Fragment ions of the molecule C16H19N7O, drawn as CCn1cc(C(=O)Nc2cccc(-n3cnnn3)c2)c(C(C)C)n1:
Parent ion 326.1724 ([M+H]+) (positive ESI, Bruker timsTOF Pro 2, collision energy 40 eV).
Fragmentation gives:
(68.014,6) (69.045,9) (90.034,13) [C6H4N+] (95.024,29) (97.076,36) [C5H9N2+] (105.045,6) [C6H5N2+] (109.040,9) (109.076,16) [C6H9N2+] (117.045,17) [C7H5N2+] (119.061,14) [C7H7N2+] (123.056,60) [C6H7N2O+] (132.056,8) [C7H6N3+] (134.072,10) [C7H8N3+] (137.071,77) [C7H9N2O+] (137.108,16) [C8H13N2+] (139.123,6) [C8H15N2+] (147.092,11) [C9H11N2+] (159.067,9) (165.103,100) [C9H13N2O+] (184.051,8)
CCS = 176.4
